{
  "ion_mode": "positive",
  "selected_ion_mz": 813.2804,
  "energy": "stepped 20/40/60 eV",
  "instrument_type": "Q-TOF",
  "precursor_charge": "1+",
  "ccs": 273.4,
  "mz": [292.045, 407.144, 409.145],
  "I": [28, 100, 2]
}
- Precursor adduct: [2M+H]+
- Suggest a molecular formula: C20H23FN2O4S
